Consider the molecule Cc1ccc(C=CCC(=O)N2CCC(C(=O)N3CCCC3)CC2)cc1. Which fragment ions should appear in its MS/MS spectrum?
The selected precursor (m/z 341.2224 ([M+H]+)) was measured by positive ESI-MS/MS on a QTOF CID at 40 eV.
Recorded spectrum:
72.0811 | 388; 84.0810 | 173; 91.0545 | 91; 112.0761 | 1000; 131.0861 | 707; 159.0811 | 81; 166.1234 | 124; 183.1498 | 297
CCS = 190.4
